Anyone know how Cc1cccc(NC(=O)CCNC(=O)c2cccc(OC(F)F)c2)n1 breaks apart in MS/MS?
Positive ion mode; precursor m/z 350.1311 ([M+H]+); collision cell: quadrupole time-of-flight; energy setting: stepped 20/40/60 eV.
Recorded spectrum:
Abundant (> 30 %) | 92.0498, 109.0763, 163.0870, 171.0257, 350.1315
Less abundant (5–30 %) | 95.0295, 121.0764, 143.0307, 145.0765, 200.0521, 242.0628
Low abundance (≤ 5 %) | 115.0357, 188.0521
